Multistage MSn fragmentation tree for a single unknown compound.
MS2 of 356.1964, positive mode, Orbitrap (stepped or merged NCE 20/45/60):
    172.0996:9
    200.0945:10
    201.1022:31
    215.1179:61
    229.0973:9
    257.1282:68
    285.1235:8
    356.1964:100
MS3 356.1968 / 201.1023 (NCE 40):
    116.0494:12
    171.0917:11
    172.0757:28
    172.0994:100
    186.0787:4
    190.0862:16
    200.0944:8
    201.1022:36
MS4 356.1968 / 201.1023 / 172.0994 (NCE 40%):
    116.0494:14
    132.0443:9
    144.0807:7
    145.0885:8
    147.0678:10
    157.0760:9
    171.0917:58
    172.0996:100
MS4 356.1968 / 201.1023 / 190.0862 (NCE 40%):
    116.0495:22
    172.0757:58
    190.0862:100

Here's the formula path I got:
C20H26N3O3+, minus C8H13NO2 gives C12H13N2O+, minus CHO gives C11H12N2+
{"adduct": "[M+H]+", "formula": "C20H25N3O3", "smiles": "C1CN(c2cc(C)c3ccc(OC)cc3n2)CC(C(=O)N2CCCC2)O1"}
